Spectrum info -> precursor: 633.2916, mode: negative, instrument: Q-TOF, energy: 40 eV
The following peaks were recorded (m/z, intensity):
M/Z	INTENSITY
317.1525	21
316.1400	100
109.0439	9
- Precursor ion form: [2M-H]-
- What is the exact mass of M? 317.1488
- Formula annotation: C15H19N5O3
- Formula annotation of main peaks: 316.1400 C15H18N5O3-
